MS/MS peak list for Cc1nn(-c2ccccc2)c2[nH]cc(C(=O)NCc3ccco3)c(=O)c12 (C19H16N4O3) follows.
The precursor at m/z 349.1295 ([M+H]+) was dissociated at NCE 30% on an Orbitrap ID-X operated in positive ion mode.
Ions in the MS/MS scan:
53.0383:23 <C4H5+>|81.0331:1000 <C5H5O+>|252.0766:51 <C14H10N3O2+>|270.0875:109|281.1035:21 <C15H13N4O2+>
